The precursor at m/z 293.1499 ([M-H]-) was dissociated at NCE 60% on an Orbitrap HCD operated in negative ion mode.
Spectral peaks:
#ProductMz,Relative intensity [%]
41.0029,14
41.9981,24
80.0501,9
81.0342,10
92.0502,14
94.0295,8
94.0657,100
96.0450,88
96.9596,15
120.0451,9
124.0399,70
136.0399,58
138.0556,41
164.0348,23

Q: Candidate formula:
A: C15H22N2O4
Q: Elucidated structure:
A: CCC1(NC(=O)Cn2c(C)cc(O)cc2=O)CCOCC1
